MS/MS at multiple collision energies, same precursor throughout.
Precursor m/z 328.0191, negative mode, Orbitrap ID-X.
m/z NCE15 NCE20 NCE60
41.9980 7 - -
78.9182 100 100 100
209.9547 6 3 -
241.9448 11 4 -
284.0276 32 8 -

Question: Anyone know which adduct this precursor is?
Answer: [M-H]-
Question: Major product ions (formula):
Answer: 241.9448 C8H5BrNO3-
Question: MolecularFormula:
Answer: C13H16BrNO4
Question: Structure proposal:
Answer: CC(C)(C)OC(=O)NC(C(=O)O)c1ccccc1Br
